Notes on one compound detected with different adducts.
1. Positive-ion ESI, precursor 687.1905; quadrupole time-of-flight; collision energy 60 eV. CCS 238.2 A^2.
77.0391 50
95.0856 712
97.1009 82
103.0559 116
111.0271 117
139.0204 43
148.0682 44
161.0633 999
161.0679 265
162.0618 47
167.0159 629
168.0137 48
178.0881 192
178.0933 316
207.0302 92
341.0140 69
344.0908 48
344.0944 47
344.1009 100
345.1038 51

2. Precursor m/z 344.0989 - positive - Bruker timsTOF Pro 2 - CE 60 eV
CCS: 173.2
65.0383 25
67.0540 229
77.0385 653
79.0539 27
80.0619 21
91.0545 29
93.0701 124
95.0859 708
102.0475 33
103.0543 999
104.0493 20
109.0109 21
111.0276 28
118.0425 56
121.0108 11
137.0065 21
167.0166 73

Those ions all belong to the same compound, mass 343.0916 from 687.1905 as [2M+H]+, 343.0916 from 344.0989 as [M+H]+.
Predicted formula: C15H21NO4S2. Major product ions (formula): from the [M+H]+ precursor, 103.0543 C8H7+; 95.0859 C7H11+; 93.0701 C7H9+; 77.0385 C6H5+; 67.0540 C5H7+. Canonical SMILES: CC(NC1CS(=O)(=O)c2ccccc21)C1CCS(=O)(=O)CC1. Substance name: 3-{[1-(1,1-dioxo-1lambda6-thian-4-yl)ethyl]amino}-2,3-dihydro-1lambda6-benzothiophene-1,1-dione.
